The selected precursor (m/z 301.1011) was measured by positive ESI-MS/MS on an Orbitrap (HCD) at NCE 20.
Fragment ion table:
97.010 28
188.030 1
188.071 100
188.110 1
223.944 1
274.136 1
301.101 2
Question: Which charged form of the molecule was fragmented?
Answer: [M+H]+
Question: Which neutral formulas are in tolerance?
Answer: C11H19F2O5P (0.0 ppm), C9H16N8S2 (-0.4 ppm), C16H16N2O2S (+1.9 ppm); 23 CHNOPSFCl formulas within 5 ppm
Question: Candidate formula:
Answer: C16H16N2O2S
Question: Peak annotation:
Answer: 188.071 C11H10NO2+, 97.010 C5H5S+
Question: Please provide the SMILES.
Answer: CCN1C(=O)Cc2cc(C(=O)NCc3cccs3)ccc21
Question: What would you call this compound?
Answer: 1-ETHYL-2-OXO-N-[(THIOPHEN-2-YL)METHYL]-2,3-DIHYDRO-1H-INDOLE-5-CARBOXAMIDE
